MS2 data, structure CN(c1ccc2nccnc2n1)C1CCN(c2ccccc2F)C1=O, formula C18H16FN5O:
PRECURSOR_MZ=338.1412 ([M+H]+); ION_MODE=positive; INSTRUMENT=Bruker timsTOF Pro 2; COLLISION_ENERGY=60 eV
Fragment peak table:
mass/charge | I(rel) [%]
77.039 | 22
124.056 | 78
130.041 | 19
131.049 | 13
132.056 | 10
146.072 | 100
159.068 | 11
171.068 | 12
183.067 | 29
184.075 | 15
187.099 | 16
199.098 | 11
